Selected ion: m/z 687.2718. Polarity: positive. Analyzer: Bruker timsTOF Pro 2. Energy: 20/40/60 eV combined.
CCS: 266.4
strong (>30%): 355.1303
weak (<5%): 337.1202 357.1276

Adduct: [2M+Na]+
Formula: C17H21ClN4O
